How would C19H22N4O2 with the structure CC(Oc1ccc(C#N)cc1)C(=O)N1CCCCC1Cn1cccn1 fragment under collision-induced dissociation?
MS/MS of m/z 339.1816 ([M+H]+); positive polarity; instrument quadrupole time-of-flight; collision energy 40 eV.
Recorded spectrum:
(82.066 : 13) <C5H8N+>
(97.090 : 30) <C6H11N+>
(98.097 : 12) <C6H12N+>
(110.097 : 16) <C7H12N+>
(125.121 : 24) <C8H15N+>
(138.092 : 3) <C8H12NO+>
(152.108 : 14) <C9H14NO+>
(153.115 : 100)
CCS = 181.6
